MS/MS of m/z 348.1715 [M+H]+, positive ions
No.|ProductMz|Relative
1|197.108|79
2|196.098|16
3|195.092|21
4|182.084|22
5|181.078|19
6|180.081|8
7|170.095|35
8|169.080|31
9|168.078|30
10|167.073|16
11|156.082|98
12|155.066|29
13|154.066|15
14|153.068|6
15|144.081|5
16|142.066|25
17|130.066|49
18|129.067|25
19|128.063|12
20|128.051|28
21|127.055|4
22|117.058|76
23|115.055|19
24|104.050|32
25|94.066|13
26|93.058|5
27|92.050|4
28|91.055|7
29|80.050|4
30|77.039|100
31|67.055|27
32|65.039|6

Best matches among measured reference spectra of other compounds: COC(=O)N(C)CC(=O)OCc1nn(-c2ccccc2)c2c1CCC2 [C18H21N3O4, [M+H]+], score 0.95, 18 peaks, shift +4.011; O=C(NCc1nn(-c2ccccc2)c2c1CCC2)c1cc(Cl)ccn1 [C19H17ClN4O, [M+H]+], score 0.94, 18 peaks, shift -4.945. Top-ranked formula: C21H21N3O2. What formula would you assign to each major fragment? 197.108 C13H13N2+; 117.058 C8H7N+; 104.050 C7H6N+; 77.039 C6H5+; 67.055 C5H7+. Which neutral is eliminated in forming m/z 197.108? C8H9NO2. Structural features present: amide, benzene ring, pyrazole. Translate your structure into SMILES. CC(=O)Nc1ccccc1OCc1nn(-c2ccccc2)c2c1CCC2. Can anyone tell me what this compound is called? N-[2-({1-phenyl-1H,4H,5H,6H-cyclopenta[c]pyrazol-3-yl}methoxy)phenyl]acetamide. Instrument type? Bruker timsTOF Pro 2. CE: 60 eV. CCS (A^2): 180.2.
